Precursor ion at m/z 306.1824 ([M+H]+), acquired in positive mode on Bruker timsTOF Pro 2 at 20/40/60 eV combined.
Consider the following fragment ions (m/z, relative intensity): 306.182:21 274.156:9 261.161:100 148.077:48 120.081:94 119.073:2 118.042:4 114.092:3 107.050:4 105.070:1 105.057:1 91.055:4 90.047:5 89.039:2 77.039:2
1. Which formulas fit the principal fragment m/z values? 274.156 C15H20N3O2+, 261.161 C15H21N2O2+, 148.077 C9H10NO+, 120.081 C8H10N+, 90.047 C7H6+
2. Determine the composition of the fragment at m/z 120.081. C8H10N+
3. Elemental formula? C16H23N3O3
4. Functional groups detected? amide; methoxy; tertiary amine; benzene ring; pyrrolidine
5. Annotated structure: CNC(=O)c1ccc(CN2CCCC2(COC)C(N)=O)cc1
